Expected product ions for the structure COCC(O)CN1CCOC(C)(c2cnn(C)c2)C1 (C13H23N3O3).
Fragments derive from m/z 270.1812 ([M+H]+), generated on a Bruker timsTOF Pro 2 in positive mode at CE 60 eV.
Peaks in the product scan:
strong (>30%): 80.050 [C5H6N+] 82.066 [C5H8N+] 84.045 [C4H6NO+] 94.066 [C6H8N+] 95.061 [C5H7N2+] 105.045 [C6H5N2+] 109.076 [C6H9N2+] 121.076 [C7H9N2+] 133.076 [C8H9N2+] 134.072 [C7H8N3+] 135.080 150.103 [C8H12N3+]
medium (5-30%): 92.050 [C6H6N+] 98.061 [C5H8NO+] 99.068 [C5H9NO+] 107.061 [C6H7N2+] 112.076 [C6H10NO+] 119.061 [C7H7N2+] 123.092 [C7H11N2+] 148.087 [C8H10N3+]
Ion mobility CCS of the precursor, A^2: 159.2
